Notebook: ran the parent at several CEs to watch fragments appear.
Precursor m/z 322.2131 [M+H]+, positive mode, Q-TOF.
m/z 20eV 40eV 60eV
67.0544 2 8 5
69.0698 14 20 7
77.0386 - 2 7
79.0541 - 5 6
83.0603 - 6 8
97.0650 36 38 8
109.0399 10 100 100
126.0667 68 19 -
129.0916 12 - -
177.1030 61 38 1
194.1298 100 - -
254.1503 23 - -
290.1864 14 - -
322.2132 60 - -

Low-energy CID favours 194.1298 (C10H16N3O+), whereas high-energy CID favours 109.0399 (C5H5N2O+).
Molecular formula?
C17H27N3O3
Name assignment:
1-(1-cyclopropylethyl)-N-[4-(methoxymethyl)oxan-4-yl]-5-methyl-1H-pyrazole-3-carboxamide
Structure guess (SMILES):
COCC1(NC(=O)c2cc(C)n(C(C)C3CC3)n2)CCOCC1
